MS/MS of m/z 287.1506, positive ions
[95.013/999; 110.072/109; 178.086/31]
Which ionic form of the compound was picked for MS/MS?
[M+H]+
Which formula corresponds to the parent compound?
C15H18N4O2
Write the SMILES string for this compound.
Cc1ccc(NC2CCN(C(=O)c3ccoc3)CC2)nn1
MS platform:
Bruker timsTOF Pro 2
CE:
40 eV
CCS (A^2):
164.8
